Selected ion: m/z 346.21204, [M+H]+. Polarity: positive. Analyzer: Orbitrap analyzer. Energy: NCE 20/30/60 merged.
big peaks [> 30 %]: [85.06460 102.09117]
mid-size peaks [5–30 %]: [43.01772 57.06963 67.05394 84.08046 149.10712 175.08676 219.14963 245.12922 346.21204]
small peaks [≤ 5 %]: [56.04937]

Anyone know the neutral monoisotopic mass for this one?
345.2052
Candidate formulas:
C17H29F2N3S (-0.8 ppm), C14H28ClN7O (+1.1 ppm), C19H27N3O3 (-1.4 ppm), C11H29ClFN7O2 (-2.2 ppm), C12H27N9OS (-3.4 ppm); 15 CHNOPSFCl formulas within 5 ppm
What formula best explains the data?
C19H27N3O3
Functional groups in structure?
amide, urea, benzene ring
Deduced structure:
CC(C)C(=O)N1CCCc2ccc(NC(=O)NCC3CCCO3)cc21
